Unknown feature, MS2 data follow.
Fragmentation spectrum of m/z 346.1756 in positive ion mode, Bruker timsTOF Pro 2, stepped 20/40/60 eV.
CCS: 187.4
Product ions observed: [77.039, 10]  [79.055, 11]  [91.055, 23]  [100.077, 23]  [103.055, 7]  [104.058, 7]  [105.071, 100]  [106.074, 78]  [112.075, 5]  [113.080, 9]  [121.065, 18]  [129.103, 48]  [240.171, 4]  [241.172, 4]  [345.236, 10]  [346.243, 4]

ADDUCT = [M+H]+
FORMULA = C18H23N3O4
SMILES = COc1ccccc1CCC(=O)N1CCOC(C)C1c1nc(C)no1
